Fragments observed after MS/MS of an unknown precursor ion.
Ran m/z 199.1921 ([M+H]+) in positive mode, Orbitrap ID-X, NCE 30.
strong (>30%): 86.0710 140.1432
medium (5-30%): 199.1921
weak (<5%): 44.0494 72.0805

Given [M+H]+, one obtains M = 199.1921 - 1.0073 = 198.1848 Da.
If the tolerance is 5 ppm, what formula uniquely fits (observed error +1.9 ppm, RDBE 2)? C10H22N4
The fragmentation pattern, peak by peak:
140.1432 C9H18N+, loss of CH5N3
86.0710 C3H8N3+, loss of C7H15N
72.0805 C4H10N+, loss of C6H13N3
44.0494 C2H6N+, loss of C8H17N3
Substructures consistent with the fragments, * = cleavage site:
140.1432 *CCN1CCCCCCC1
86.0710 *CCN=C(N)N
Ontology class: Organic nitrogen compounds > Organonitrogen compounds > Guanidines
Everything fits guanethidine sulfate, C10H22N4, SMILES NC(N)=NCCN1CCCCCCC1.
